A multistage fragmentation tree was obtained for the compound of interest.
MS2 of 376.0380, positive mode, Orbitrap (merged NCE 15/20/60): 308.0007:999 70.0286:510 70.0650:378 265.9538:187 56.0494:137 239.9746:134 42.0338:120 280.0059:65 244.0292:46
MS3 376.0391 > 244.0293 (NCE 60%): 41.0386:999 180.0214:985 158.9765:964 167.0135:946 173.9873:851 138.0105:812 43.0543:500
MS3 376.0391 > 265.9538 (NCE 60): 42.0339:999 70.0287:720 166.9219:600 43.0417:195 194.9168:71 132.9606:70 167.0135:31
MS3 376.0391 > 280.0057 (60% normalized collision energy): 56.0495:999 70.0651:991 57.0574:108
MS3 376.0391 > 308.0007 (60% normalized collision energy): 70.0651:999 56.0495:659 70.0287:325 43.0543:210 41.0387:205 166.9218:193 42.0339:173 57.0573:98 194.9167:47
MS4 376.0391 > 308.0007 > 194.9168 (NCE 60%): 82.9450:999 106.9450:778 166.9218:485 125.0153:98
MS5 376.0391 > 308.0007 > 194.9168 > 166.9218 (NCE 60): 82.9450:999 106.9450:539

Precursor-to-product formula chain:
C15H17Cl3N3O2+ -(C4H5ClN2O)-> C11H12Cl2NO+
C15H17Cl3N3O2+ -(C6H10N2)-> C9H7Cl3NO2+
C15H17Cl3N3O2+ -(C4H4N2O)-> C11H13Cl3NO+
C15H17Cl3N3O2+ -(C3H4N2)-> C12H13Cl3NO2+ -(C6H11NO)-> C6H2Cl3O+ -(CO)-> C5H2Cl3+
Question: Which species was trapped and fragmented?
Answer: [M+H]+
Question: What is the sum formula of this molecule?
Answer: C15H16Cl3N3O2
Question: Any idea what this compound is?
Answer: Prochloraz
Question: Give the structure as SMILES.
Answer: c1c(Cl)cc(Cl)c(OCCN(CCC)C(=O)n2ccnc2)c1Cl
